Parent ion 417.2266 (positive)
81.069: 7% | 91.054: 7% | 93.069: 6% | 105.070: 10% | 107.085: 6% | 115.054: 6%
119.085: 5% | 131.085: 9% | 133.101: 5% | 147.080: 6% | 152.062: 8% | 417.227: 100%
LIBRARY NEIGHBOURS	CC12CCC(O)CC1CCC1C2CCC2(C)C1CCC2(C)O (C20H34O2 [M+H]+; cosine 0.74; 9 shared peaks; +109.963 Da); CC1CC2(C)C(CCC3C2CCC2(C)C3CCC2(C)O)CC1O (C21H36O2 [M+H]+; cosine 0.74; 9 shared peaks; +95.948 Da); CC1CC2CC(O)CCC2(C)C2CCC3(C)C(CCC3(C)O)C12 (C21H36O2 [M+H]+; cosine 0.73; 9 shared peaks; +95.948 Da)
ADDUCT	[M+H]+
NEUTRAL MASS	416.2199
CANDIDATE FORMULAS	C24H32O6 (-1.4 ppm), C16H35F2N4O2PS (+1.6 ppm), C17H29FN6O5 (+2.3 ppm); 50 CHNOPSFCl formulas within 5 ppm
FORMULA	C24H32O6
FRAGMENTS	147.080 C10H11O+; 131.085 C10H11+; 115.054 C9H7+; 107.085 C8H11+; 105.070 C8H9+; 93.069 C7H9+; 91.054 C7H7+; 81.069 C6H9+
CLASS	Lipids and lipid-like molecules > Steroids and steroid derivatives
SMILES	CC12CCC(O)CC1CCC1C2C(=O)C(O)C2(C)C(c3ccc(=O)oc3)CCC12O
INSTRUMENT	Orbitrap ID-X, MSn scans merged into one pseudo-MS2
COLLISION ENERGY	merged NCE 20/40/60
